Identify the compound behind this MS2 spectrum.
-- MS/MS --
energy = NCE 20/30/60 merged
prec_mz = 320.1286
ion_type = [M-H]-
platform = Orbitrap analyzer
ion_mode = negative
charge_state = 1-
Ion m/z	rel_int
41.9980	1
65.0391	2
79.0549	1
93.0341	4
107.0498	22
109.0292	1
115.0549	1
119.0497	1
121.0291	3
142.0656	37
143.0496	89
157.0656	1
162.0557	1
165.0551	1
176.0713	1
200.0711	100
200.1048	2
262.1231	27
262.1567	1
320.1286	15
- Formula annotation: C20H19NO3
- SMILES: C(CNC(=O)COc1ccc2ccccc2c1)c1cccc(O)c1
